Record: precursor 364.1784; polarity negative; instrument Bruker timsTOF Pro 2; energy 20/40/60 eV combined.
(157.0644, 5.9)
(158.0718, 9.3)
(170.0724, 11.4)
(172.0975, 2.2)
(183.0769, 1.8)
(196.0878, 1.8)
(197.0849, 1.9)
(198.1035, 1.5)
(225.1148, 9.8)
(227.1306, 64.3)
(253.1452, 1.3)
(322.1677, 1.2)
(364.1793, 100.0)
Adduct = [M-H]-
Formula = C20H23N5O2
Fragments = 227.1306 C13H15N4-; 225.1148 C13H13N4-; 170.0724 C10H8N3-; 158.0718 C9H8N3-
Rdbe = 12
Smiles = CCc1onc(C)c1C(=O)N1CCCC(c2n[nH]c(-c3ccccc3)n2)C1
